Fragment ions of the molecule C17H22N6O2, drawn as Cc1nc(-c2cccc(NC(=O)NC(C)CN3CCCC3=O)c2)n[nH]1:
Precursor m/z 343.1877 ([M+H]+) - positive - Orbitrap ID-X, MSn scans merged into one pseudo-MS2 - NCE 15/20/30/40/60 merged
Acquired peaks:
MAJOR:
126.0912 169.0972 175.0979
MODERATE:
42.0338 57.0446 65.0385 69.0333 92.0494 98.0962 119.0603 134.0712 143.1179
